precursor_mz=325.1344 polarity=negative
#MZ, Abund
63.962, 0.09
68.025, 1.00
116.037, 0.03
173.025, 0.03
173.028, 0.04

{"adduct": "[M-H]-", "neutral_mass": "326.1413", "candidate_formulas": "C14H22N4O3S (+1.3 ppm), C20H23O2P (-5.8 ppm), C14H25ClF2N2S (+6.7 ppm), C11H26N4O3S2 (-9.1 ppm), C10H24ClN6O2P (+9.2 ppm); 44 CHNOPSFCl formulas within 10 ppm", "formula": "C14H22N4O3S", "precursor_ion": "C14H21N4O3S-", "smiles": "C1CCC(S(=O)(=O)CC(=O)N2CCCC(n3cncn3)C2)C1", "instrument": "Bruker timsTOF Pro 2", "collision_energy": "60 eV", "ccs": "177.6"}
